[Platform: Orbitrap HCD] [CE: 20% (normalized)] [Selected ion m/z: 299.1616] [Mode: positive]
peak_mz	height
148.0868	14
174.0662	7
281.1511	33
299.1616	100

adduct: [M+H]+
neutral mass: 298.1542
formula: C15H18N6O
rdbe: 10
groups: amide; pyridine; pyrazole
smiles: Cc1nn(C)c2ncc(C(=O)Nc3cc(C(C)C)[nH]n3)cc12
